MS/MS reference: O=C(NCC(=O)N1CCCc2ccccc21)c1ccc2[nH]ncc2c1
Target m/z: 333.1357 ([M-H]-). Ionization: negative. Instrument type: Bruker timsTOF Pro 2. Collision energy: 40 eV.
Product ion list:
• mass = 116.0381 | intensity = 0.15 | label = C7H4N2-
• mass = 117.0462 | intensity = 0.16 | label = C7H5N2-
• mass = 142.0408 | intensity = 0.10 | label = C8H4N3-
• mass = 144.0565 | intensity = 0.06 | label = C8H6N3-
• mass = 145.0398 | intensity = 0.05 | label = C8H5N2O-
• mass = 156.0561 | intensity = 0.07 | label = C9H6N3-
• mass = 172.0515 | intensity = 1.00 | label = C9H6N3O-
• mass = 200.0470 | intensity = 0.20 | label = C10H6N3O2-
